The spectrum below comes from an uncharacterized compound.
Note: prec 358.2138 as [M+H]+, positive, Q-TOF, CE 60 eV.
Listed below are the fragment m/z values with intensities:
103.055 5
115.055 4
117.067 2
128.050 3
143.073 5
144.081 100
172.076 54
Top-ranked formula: C20H27N3O3
Propose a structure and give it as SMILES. CC(C)CC1COCCN1C(=O)NCc1cc2ccccc2n(C)c1=O
